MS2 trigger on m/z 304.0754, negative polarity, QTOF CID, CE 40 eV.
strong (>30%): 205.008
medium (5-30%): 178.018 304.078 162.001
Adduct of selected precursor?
[M-H]-
Give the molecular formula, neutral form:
C14H15N3O3S
Fragmentation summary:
205.008 C9H5N2O2S-, 162.001 C8H4NOS-
Which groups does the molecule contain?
amide; lactam; methoxy; benzene ring; thiazole
Give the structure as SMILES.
C1(C(=O)Nc2cc3sc(C)nc3cc2OC)CCC(=O)N1
Which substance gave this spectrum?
N-(5-methoxy-2-methyl-1,3-benzothiazol-6-yl)-5-oxopyrrolidine-2-carboxamide
